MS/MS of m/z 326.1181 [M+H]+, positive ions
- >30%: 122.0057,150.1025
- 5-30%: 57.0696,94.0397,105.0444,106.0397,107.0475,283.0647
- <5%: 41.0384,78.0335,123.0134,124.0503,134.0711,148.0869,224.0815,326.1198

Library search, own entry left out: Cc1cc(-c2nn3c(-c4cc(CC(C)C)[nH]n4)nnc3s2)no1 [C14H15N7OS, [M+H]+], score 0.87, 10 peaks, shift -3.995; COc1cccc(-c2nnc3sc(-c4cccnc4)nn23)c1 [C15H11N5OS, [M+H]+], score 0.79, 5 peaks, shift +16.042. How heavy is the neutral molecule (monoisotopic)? 325.1110. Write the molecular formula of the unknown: C15H15N7S. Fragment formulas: 105.0444 C6H5N2+, 57.0696 C4H9+. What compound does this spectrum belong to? 3-(3-isobutyl-1H-pyrazol-5-yl)-6-(4-pyridinyl)[1,2,4]triazolo[3,4-b][1,3,4]thiadiazole. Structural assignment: CC(C)Cc1cc(-c2nnc3sc(-c4ccncc4)nn23)n[nH]1. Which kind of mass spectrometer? Orbitrap ID-X. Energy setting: NCE 60%.
